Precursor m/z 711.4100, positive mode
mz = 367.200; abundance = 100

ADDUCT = [2M+Na]+
FORMULA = C20H28N2O3
INSTRUMENT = Bruker timsTOF Pro 2
COLLISION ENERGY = 40 eV
CCS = 270.9
